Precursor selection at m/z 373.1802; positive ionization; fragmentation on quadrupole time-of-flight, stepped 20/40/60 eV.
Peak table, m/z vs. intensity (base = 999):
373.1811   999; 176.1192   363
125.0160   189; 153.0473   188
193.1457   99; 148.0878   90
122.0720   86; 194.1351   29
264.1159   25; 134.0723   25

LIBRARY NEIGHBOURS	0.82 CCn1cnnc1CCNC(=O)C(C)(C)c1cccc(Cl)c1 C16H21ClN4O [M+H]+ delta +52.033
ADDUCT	[M+H]+
FORMULA	C20H25ClN4O
DIAGNOSTIC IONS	125.0160 = chlorobenzyl
SMILES	Cc1ccc(N2CCCC(NC(=O)C(C)(C)c3cccc(Cl)c3)C2)nn1
